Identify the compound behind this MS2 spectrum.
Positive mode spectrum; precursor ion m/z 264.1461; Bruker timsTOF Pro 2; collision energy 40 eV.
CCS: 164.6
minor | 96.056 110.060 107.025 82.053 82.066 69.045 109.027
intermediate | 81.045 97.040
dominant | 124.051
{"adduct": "[M+H]+", "precursor_ion": "C12H18N5O2+", "formula": "C12H17N5O2", "rdbe": "7", "groups": "urea, pyrazole", "smiles": "Cc1noc(C)c1CN(C)C(=O)Nc1cnn(C)c1", "name": "3-[(3,5-dimethyl-1,2-oxazol-4-yl)methyl]-3-methyl-1-(1-methyl-1H-pyrazol-4-yl)urea"}
